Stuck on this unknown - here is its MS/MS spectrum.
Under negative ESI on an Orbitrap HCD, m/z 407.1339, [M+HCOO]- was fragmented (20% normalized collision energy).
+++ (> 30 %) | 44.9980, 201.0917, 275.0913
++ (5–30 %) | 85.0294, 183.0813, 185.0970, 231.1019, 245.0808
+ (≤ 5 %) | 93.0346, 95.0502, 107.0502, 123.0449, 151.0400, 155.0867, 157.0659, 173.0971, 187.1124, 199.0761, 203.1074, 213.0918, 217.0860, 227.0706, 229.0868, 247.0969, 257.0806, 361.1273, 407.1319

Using [M+HCOO]-, the arithmetic 407.1339 - 44.9982 gives 362.1357 Da for M.
Note: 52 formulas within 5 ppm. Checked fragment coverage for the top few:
C18H17F3N4O +0.7 ppm, 100%
C16H14N10O +1.4 ppm, 100%
C20H23FO3S +1.4 ppm, 100%
C19H22O7 -2.4 ppm, 100%
Coverage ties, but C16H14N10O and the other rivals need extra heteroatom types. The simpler C19H22O7 is right (-2.4 ppm; RDBE 9).
Here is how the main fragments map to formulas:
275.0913 C15H15O5-, loss of C5H8O4
245.0808 C14H13O4-, loss of C6H10O5
231.1019 C14H15O3-, loss of C6H8O6
213.0918 C14H13O2-, loss of C6H10O7
203.1074 C13H15O2-, loss of C7H8O7
201.0917 C13H13O2-, loss of C7H10O7
185.0970 C13H13O-, loss of C7H10O8
85.0294 C4H5O2-, loss of C16H18O7
44.9980 CHO2-, loss of C19H22O7
Substructures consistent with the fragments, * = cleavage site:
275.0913 *C1C(O)C(C=O)=CCCC(CO)=CC2OC(=O)C(=C)C21
245.0808 *C1=CC2OC(=O)C(=C)C2C(*)C(O)C(C=O)=CCC1
85.0294 *OC(=O)C(=C)C
The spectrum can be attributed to Deacetylorientalide, C19H22O7, C=C(C)C(=O)OC1C(O)C(C=O)=CCCC(CO)=CC2OC(=O)C(=C)C21.
